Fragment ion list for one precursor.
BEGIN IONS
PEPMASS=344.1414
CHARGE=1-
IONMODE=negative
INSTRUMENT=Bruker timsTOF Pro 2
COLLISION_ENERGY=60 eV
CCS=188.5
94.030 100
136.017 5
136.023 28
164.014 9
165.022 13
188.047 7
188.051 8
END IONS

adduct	[M-H]-
formula	C18H20FN3O3
smiles	N(Cc1ccc(Oc2cccnc2)c(F)c1)C(=O)N1CCCC1CO
name	(2R)-N-{[3-fluoro-4-(pyridin-3-yloxy)phenyl]methyl}-2-(hydroxymethyl)pyrrolidine-1-carboxamide
